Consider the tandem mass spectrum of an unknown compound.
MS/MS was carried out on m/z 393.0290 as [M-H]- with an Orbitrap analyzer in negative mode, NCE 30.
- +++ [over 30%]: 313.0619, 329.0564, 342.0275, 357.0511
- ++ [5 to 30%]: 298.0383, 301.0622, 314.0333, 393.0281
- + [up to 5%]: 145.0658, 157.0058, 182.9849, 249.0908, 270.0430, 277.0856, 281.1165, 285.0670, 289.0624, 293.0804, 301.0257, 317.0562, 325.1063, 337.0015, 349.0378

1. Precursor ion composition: C19H15Cl2O5-
2. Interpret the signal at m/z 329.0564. C18H14ClO4-
3. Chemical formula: C19H16Cl2O5
4. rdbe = 11
5. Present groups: lactone, phenol, benzene ring, aryl chloride
6. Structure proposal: CC=C(C)c1c(Cl)c(O)c(C)c2c1Oc1cc(O)c(Cl)c(C)c1C(=O)O2
7. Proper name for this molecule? Ustin II
